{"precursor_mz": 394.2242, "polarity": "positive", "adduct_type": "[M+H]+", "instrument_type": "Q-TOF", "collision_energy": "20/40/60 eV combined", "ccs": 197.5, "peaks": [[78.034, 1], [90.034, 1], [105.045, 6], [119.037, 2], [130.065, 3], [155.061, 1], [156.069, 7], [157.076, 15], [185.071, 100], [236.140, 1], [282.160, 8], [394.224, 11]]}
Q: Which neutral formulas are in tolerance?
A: C22H27N5O2 (+1.1 ppm), C10H30F2N9O3P (-2.0 ppm), C18H33ClFN3O3 (-6.4 ppm), C20H26F3N5 (+7.4 ppm), C17H25F2N9 (-8.1 ppm); 44 CHNOPSFCl formulas within 10 ppm
Q: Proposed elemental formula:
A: C22H27N5O2
Q: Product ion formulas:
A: 282.160 C17H20N3O+, 185.071 C11H9N2O+, 157.076 C10H9N2+, 156.069 C10H8N2+, 105.045 C6H5N2+
Q: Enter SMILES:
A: CC(C)c1nc(C2CCCCCN2C(=O)c2nc(C3CC3)n3ccccc23)no1
Q: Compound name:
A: 1-{3-cyclopropylimidazo[1,5-a]pyridine-1-carbonyl}-2-[5-(propan-2-yl)-1,2,4-oxadiazol-3-yl]azepane
